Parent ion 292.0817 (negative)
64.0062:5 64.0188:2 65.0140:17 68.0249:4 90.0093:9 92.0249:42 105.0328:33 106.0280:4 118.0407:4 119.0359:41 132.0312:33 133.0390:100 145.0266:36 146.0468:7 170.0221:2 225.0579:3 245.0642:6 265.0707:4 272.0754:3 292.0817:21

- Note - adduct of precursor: [M-H]-
- Molecular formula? C13H10F3N5
- RDBE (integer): 10
- Which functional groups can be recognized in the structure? benzene ring, pyrazole, pyrimidine, trifluoromethyl
- Give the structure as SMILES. FC(F)(F)c1cccc(CNc2ncnc3[nH]ncc23)c1
- Instrument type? Orbitrap ID-X
- CE: NCE 45%
